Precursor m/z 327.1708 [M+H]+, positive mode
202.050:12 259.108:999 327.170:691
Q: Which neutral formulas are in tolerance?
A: C19H22N2O3 (+1.5 ppm), C16H26ClF3O (+3.4 ppm), C14H22F4N2O2 (+5.5 ppm), C10H27N6O2PS (-5.7 ppm); 39 CHNOPSFCl formulas within 10 ppm
Q: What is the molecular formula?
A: C19H22N2O3
Q: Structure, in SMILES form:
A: c1(OC2CCCC2)cccc(NC(=O)c2ccn(C)c(=O)c2)c1C
Q: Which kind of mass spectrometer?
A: Bruker timsTOF Pro 2
Q: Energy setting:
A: 20 eV
Q: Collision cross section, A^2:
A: 185.7
